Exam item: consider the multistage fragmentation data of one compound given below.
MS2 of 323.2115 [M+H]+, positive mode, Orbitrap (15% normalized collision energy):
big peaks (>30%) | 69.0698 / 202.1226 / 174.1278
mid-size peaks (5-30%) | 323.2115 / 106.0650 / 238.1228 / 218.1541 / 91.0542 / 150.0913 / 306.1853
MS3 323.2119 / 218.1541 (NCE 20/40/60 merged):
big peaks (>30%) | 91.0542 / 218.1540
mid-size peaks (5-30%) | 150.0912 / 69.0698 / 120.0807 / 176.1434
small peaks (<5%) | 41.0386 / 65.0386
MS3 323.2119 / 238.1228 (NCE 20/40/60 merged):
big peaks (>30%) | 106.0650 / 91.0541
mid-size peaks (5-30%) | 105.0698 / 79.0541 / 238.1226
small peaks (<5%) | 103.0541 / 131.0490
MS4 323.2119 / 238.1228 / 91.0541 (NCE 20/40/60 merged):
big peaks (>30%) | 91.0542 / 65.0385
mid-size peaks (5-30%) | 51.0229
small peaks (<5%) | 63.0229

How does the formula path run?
C21H27N2O+, minus C7H7N gives C14H20NO+
C21H27N2O+, minus C5H11N gives C16H16NO+, minus C9H9NO gives C7H7+
FORMULA	C21H26N2O
SMILES	CC(C1CC1)N(Cc1ccccc1)C(=O)CC(N)c1ccccc1
